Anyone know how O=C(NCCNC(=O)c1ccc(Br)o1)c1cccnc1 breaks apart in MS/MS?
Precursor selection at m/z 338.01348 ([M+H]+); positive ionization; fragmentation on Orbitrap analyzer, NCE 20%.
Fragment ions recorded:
mass:106.02870 | ab:407 | ion:C6H4NO+
mass:148.08696 | ab:118 | ion:C8H10N3+
mass:149.07094 | ab:552 | ion:C8H9N2O+
mass:192.07675 | ab:95 | ion:C9H10N3O2+
mass:214.98151 | ab:866 | ion:C7H8BrN2O+
mass:215.96549 | ab:582 | ion:C7H7BrNO2+
mass:320.00290 | ab:54 | ion:C13H11BrN3O2+
mass:338.01346 | ab:999 | ion:C13H13BrN3O3+
